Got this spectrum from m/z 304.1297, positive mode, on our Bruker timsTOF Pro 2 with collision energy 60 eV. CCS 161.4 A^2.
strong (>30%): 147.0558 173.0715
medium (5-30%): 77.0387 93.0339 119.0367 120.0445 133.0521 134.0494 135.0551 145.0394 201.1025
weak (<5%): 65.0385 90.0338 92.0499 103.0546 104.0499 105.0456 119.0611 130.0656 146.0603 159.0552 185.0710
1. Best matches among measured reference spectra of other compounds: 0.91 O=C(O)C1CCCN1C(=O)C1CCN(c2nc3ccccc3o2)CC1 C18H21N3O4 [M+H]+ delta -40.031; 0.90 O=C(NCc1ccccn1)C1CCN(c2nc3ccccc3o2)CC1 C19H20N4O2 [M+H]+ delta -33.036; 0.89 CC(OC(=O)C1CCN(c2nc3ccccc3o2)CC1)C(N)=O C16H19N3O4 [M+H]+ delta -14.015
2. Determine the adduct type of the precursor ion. [M+H]+
3. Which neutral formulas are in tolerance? C15H17N3O4 (+1.7 ppm), C16H13N7 (-2.7 ppm), C12H24ClF2NOS (-3.6 ppm), C10H18ClN7O2 (+4.5 ppm), C8H22N3O7P (+9.5 ppm); 37 CHNOPSFCl formulas within 10 ppm
4. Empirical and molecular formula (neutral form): C15H17N3O4
5. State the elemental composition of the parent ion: C15H18N3O4+
6. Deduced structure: NC(=O)COC(=O)C1CCN(c2nc3ccccc3o2)CC1
